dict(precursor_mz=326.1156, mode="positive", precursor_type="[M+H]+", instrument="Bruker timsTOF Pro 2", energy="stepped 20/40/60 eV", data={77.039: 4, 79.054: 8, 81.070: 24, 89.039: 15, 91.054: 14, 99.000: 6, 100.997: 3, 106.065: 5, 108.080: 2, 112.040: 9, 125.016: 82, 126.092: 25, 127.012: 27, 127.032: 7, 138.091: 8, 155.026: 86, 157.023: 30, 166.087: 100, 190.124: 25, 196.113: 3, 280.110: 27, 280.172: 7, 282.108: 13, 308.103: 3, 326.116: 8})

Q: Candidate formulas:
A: C16H20ClNO4 (+0.7 ppm), C13H21ClFNO5 (-2.8 ppm), C9H17ClF5N5 (-2.9 ppm), C13H19F3NO3P (+8.8 ppm); 56 CHNOPSFCl formulas within 10 ppm
Q: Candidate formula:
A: C16H20ClNO4
Q: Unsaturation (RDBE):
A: 7
Q: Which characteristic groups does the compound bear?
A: carboxylic acid; amide; benzene ring; aryl chloride
Q: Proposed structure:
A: C1(NC(=O)COc2ccc(Cl)cc2C)CCC(C(=O)O)CC1
Q: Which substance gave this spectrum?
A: 4-[2-(4-chloro-2-methylphenoxy)acetamido]cyclohexane-1-carboxylic acid
